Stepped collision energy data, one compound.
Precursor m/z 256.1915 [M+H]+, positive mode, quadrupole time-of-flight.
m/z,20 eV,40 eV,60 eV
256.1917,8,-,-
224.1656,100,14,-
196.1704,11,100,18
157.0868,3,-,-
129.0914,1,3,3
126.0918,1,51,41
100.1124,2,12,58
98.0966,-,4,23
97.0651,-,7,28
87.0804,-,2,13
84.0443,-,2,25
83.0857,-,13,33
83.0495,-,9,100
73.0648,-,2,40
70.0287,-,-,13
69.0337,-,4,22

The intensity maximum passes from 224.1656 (C13H22NO2+) at low energy to 83.0495 (C5H7O+) at high energy.
Exercise: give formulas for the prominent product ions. 224.1656 C13H22NO2+; 196.1704 C12H22NO+; 126.0918 C7H12NO+; 100.1124 C6H14N+; 98.0966 C6H12N+; 97.0651 C6H9O+; 87.0804 C5H11O+; 84.0443 C4H6NO+. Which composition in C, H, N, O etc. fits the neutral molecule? C14H25NO3. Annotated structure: COC(=O)CC(C)(C)CC(=O)N1CC(C)C(C)C1.
